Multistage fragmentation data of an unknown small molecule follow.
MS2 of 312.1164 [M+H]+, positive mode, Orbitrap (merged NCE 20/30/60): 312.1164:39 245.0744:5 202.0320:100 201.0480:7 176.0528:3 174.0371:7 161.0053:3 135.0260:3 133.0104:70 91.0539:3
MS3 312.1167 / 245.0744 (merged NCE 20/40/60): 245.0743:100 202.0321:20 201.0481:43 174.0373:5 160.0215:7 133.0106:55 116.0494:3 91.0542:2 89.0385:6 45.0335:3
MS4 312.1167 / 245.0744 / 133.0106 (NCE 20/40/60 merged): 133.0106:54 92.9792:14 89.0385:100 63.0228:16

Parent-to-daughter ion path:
C17H18N3OS+, minus C4H5N gives C13H13N2OS+
1. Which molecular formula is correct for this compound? C17H17N3OS
2. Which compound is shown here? 2-methyl-4-phenyl-N-[2-(1H-pyrrol-1-yl)ethyl]-1,3-thiazole-5-carboxamide
3. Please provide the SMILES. Cc1nc(-c2ccccc2)c(C(=O)NCCn2cccc2)s1
